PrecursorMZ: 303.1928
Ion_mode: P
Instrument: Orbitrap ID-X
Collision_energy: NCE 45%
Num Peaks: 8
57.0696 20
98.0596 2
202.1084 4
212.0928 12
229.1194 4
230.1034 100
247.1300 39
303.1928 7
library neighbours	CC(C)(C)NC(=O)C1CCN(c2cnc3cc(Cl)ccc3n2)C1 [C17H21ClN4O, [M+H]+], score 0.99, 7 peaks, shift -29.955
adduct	[M+H]+
candidate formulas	C15H22N6O (0.0 ppm), C17H25F3O (-0.7 ppm), C7H24ClFN10 (-0.9 ppm); 9 CHNOPSFCl formulas within 5 ppm
formula	C15H22N6O
fragments	247.1300 C11H15N6O+, 230.1034 C11H12N5O+, 212.0928 C11H10N5+, 202.1084 C10H12N5+, 57.0696 C4H9+
smiles	Cn1ncc2c(N3CCC(C(=O)NC(C)(C)C)C3)ncnc21
